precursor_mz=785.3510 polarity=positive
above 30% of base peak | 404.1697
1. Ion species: [2M+Na]+
2. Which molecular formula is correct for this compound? C20H23N5O3
3. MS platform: Bruker timsTOF Pro 2
4. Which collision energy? 40 eV
5. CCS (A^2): 281.4
